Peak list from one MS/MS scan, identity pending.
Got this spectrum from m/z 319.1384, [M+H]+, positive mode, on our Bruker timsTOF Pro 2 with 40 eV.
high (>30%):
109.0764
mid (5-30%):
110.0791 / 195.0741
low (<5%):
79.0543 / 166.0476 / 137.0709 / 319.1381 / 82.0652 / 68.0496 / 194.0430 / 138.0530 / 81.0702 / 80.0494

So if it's [M+H]+, the molecule itself is 319.1384 - 1.0073 = 318.1311 Da.
How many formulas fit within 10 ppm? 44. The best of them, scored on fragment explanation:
C13H17F3N4O2 +2.4 ppm, 100%
C13H20F2N4OS -4.6 ppm, 100%
C16H16F2N4O +6.0 ppm, 100%
Fragment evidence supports C13H17F3N4O2 and C16H16F2N4O equally; accepted formula C13H17F3N4O2 at +2.4 ppm with RDBE 6.
Peak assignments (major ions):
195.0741 C7H10F3N2O+, loss of C6H8N2O
166.0476 C6H7F3NO+, loss of C7H11N3O
137.0709 C7H9N2O+, loss of C6H9F3N2O
109.0764 C6H9N2+, loss of C7H9F3N2O2
82.0652 C5H8N+, loss of C8H10F3N3O2
Which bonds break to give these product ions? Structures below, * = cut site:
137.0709 *C(=O)Cn1nc(C)cc1C
109.0764 *Cn1nc(C)cc1C
The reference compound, Cc1cc(C)n(CC(=O)N2CC(C(N)=O)C(C(F)(F)F)C2)n1, has the formula C13H17F3N4O2.
